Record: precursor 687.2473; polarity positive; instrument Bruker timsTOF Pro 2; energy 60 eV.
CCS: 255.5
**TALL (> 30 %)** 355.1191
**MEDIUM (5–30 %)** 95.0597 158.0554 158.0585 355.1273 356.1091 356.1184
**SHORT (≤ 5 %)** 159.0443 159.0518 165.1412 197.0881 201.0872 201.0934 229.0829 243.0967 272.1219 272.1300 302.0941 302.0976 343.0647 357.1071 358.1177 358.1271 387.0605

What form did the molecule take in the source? [2M+Na]+. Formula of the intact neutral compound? C16H20N4O2S. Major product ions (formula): 95.0597 C5H7N2+. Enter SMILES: S(=O)(=O)(Nc1ccn(CCC#N)n1)c1ccc(CC)c(CC)c1.
